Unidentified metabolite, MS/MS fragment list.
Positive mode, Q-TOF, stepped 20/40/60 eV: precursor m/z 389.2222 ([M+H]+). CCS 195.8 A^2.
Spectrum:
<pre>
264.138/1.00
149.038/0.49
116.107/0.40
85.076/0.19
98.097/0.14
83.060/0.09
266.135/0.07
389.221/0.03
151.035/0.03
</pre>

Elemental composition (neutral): C17H32N4O4S. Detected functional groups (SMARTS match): sulfonamide; urea; piperazine; morpholine. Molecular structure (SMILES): CC1CN(S(=O)(=O)N2CCN(C(=O)NC3CCCCC3)CC2)CC(C)O1.
